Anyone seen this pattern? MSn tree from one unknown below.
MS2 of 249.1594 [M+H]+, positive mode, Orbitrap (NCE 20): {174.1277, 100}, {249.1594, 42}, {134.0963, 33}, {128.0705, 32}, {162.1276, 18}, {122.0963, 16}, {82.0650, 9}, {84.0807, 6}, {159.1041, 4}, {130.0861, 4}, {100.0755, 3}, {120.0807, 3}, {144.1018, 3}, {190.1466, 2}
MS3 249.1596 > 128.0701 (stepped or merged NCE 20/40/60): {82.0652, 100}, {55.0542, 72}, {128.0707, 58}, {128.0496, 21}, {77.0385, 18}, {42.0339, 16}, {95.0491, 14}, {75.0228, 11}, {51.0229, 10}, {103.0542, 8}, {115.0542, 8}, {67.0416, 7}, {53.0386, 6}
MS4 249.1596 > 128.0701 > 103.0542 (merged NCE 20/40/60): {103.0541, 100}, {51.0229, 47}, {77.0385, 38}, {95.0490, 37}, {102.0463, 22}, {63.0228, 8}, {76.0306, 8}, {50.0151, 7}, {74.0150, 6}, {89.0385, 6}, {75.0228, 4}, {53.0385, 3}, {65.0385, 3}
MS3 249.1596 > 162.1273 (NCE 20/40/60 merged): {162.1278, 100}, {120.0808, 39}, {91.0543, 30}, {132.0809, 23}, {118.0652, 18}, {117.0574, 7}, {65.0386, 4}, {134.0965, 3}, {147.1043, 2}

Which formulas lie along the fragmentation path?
C14H21N2O2+ -(C8H11N)-> C6H10NO2+
C14H21N2O2+ -(C3H5NO2)-> C11H16N+
Identify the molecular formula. C14H20N2O2
Propose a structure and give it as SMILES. CN1CC(CC)N(CC(=O)O)Cc2ccccc21
